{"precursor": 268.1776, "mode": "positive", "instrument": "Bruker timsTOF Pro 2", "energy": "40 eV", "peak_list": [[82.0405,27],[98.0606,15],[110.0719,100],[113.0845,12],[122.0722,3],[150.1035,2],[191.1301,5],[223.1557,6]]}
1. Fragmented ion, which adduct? [M+H]+
2. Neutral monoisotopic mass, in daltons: 267.1695
3. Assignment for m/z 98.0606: C5H8NO+
4. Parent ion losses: CH3NO (formamide (or NH3 + CO)) to 223.1557
5. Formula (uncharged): C12H21N5O2
6. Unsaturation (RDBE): 5
7. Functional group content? amide, methoxy, tertiary amine, pyrrolidine
8. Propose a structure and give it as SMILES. CCn1ncc(CN2CCCC2(COC)C(N)=O)n1
